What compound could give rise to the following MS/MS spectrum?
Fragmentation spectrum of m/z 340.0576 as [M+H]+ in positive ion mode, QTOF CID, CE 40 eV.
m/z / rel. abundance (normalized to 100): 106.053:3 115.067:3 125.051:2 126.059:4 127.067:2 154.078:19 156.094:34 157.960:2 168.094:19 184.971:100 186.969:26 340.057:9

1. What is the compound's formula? C13H15BrFN5
2. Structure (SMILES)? Cc1nc(C)c(F)c(N(C)CCc2ncc(Br)cn2)n1
